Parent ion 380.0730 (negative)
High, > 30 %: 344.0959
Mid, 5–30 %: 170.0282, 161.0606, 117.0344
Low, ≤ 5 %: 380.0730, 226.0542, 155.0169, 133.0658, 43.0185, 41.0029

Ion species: [M+Cl]-. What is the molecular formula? C18H19NO4S. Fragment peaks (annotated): 344.0959 C18H18NO4S-; 170.0282 C7H8NO2S-; 161.0606 C10H9O2-; 117.0344 C8H5O-; 43.0185 C2H3O-. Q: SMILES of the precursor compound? Cc1cccc(S(=O)(=O)NCCC(O)c2cc3ccccc3o2)c1. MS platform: Orbitrap ID-X. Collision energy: merged NCE 15/20/60.
